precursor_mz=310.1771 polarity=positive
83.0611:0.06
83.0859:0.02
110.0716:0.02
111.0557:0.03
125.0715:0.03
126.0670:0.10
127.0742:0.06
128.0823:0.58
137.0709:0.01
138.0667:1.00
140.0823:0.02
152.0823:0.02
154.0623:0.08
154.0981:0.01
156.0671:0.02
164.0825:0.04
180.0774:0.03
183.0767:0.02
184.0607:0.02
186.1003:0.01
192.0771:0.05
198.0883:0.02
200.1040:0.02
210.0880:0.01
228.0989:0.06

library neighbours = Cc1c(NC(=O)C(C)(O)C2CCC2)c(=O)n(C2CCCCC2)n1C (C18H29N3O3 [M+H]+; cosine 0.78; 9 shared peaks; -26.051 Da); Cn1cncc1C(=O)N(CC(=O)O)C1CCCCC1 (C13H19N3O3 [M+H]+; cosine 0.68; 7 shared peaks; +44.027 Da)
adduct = [M+H]+
formula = C15H23N3O4
name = N-(2-cyclohexyl-1,5-dimethyl-3-oxo-2,3-dihydro-1H-pyrazol-4-yl)-3-hydroxyoxetane-3-carboxamide
smiles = C1(O)(C(=O)Nc2c(C)n(C)n(C3CCCCC3)c2=O)COC1
instrument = Bruker timsTOF Pro 2
collision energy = 40 eV
ccs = 176.4
